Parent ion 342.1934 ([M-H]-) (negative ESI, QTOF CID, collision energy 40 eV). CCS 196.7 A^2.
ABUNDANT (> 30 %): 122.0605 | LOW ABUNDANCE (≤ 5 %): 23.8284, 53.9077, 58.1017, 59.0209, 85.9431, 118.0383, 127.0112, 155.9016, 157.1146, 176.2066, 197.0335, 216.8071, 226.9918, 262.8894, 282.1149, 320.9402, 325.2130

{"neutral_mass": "343.2008", "formula": "C18H25N5O2", "rdbe": "9", "smiles": "n1oc2c(c1CN1CC(OC)CC1c1nc(C3CC3)n[nH]1)CCCC2"}
